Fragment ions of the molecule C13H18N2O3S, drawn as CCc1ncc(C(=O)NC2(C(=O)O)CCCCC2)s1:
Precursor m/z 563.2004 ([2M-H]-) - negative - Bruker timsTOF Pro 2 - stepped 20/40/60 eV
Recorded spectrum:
112.023|130 [C5H6NS-]; 182.064|56; 237.107|37 [C12H17N2OS-];
281.096|999 [C13H17N2O3S-]
CCS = 236.4
